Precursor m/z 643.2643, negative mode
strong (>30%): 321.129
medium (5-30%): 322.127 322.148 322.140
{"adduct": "[2M-H]-", "formula": "C16H22N2O3S", "precursor_ion": "C32H43N4O6S2-", "instrument": "Bruker timsTOF Pro 2", "collision_energy": "20 eV", "ccs": "241.9"}
